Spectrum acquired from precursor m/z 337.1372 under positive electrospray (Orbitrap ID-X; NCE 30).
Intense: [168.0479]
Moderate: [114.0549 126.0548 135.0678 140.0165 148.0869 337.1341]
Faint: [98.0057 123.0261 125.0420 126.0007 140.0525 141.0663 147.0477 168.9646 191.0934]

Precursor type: [M+H]+. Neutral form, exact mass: 336.1308. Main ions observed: 168.0479 C8H10NOS+; 140.0525 C7H10NS+; 140.0165 C6H6NOS+; 135.0678 C8H9NO+; 123.0261 C7H7S+; 98.0057 C4H4NS+. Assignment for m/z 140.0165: C6H6NOS+. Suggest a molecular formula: C17H21FN2O2S. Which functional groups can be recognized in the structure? alcohol, secondary amine, benzene ring, thiazole, aryl fluoride. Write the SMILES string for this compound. CC(O)(CNCc1cnc(C2CCCO2)s1)c1ccc(F)cc1.
